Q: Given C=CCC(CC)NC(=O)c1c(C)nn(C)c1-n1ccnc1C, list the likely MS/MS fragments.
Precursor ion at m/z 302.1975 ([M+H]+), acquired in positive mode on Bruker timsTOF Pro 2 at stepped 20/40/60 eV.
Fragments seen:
<peaks>
107.061 <2> <C6H7N2+>
119.059 <5>
134.072 <7>
162.067 <19>
175.099 <18> <C9H11N4+>
179.094 <3>
203.094 <36> <C10H11N4O+>
220.120 <5> <C10H14N5O+>
302.199 <100> <C16H24N5O+>
</peaks>
Collision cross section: 175.2
